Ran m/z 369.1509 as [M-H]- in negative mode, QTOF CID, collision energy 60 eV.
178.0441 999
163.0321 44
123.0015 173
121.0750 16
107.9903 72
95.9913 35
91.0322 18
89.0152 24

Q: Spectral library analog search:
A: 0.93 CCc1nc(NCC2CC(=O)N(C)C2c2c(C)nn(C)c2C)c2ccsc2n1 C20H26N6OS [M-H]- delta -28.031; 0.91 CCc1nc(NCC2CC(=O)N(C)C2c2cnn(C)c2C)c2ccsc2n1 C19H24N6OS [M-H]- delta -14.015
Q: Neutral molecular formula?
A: C18H22N6OS
Q: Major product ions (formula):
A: 178.0441 C8H8N3S-; 163.0321 C8H7N2S-
Q: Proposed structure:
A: CCc1nc(NCC2CC(=O)N(C)C2c2cnn(C)c2)c2ccsc2n1
